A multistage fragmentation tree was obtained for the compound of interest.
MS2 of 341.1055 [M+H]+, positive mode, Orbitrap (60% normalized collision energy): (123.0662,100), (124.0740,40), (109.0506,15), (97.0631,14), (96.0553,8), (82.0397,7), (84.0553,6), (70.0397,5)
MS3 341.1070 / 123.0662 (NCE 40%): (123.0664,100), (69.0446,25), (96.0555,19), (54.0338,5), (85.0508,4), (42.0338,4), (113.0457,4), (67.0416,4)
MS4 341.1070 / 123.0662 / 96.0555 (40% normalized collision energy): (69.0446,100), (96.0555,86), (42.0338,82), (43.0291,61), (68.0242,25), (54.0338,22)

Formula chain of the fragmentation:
C17H17N4O2S+, minus C12H10O2S gives C5H7N4+, minus CHN gives C4H6N3+
Write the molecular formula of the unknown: C17H16N4O2S
Structure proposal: O=S(=O)(c1cccc(-c2ccccc2)c1)N1CCCn2ncnc21
